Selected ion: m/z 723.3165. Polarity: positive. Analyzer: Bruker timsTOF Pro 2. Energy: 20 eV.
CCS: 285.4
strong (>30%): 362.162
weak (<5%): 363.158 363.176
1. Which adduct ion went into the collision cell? [2M+H]+
2. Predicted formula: C20H19N5O2
3. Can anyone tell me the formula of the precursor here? C40H39N10O4+
4. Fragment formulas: 362.162 C20H20N5O2+
